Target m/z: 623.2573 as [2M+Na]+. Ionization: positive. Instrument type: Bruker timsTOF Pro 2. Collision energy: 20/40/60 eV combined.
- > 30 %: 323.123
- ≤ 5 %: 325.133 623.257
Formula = C14H16N6O2
Fragments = 323.123 C14H16N6NaO2+
Rdbe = 10
